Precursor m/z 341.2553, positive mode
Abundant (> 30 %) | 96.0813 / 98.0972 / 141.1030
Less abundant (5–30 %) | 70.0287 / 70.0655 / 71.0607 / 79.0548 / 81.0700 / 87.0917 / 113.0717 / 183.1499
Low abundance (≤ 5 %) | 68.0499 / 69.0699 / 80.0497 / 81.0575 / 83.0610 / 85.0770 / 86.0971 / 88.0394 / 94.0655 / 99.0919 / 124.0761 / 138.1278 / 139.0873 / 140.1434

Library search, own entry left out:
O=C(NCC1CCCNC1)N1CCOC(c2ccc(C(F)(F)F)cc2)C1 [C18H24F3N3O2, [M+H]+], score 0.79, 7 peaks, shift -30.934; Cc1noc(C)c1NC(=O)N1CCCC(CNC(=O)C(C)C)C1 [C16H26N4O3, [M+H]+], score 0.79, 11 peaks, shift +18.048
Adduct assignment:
[M+H]+
Mass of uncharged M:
340.2474
Anyone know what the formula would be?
C17H32N4O3
What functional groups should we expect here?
tertiary amine; urea; carbamate; piperidine; piperazine
Give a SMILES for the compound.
C(C)OC(=O)N1CCN(C(=O)NCC2CCCN(C(C)C)C2)CC1
Which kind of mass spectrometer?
Bruker timsTOF Pro 2
Energy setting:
60 eV
CCS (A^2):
175.2
